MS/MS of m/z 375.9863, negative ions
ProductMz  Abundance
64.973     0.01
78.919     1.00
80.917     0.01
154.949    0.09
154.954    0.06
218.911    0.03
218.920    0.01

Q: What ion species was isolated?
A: [M-H]-
Q: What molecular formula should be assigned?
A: C13H16BrNO5S
Q: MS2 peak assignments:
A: 218.911 C6H4BrO2S-; 154.949 C6H4Br-; 78.919 Br-
Q: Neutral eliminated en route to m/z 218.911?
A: C7H11NO3
Q: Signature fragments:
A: 78.919 = bromide
Q: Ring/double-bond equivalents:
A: 6
Q: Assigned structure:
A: COCC1(C(=O)O)CCCN1S(=O)(=O)c1ccc(Br)cc1
Q: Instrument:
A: Bruker timsTOF Pro 2
Q: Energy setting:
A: 60 eV
Q: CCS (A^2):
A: 172.4
